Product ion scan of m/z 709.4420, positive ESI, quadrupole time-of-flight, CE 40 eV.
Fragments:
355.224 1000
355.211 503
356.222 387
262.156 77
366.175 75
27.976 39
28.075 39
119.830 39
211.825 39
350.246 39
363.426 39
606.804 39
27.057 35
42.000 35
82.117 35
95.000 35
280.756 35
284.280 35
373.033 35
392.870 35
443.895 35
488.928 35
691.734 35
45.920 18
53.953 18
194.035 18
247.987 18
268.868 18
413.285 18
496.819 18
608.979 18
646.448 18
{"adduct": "[2M+H]+", "formula": "C19H26N6O", "precursor_ion": "C38H53N12O2+", "fragments": "355.224 C19H27N6O+", "smiles": "Cn1nccc1C1C(CNc2nc3ccccc3n2C)OCCN1CC", "name": "N-{[(2S,3S)-4-ethyl-3-(1-methyl-1H-pyrazol-5-yl)morpholin-2-yl]methyl}-1-methyl-1H-1,3-benzodiazol-2-amine"}
